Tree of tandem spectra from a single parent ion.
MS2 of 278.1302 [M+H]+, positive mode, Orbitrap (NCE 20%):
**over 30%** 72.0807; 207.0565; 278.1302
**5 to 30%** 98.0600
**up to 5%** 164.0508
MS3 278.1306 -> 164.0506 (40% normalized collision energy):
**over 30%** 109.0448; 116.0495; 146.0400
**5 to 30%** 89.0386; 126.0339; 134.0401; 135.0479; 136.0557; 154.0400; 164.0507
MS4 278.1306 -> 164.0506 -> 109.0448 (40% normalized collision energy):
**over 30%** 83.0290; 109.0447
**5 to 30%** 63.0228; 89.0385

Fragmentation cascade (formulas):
C14H17FN3O2+ -(C5H10N2O)-> C9H7FNO+ -(C2HNO)-> C7H6F+
formula: C14H16FN3O2
smiles: N1(C(=O)Nc2ccc3c(c2F)CCNC3=O)CCCC1
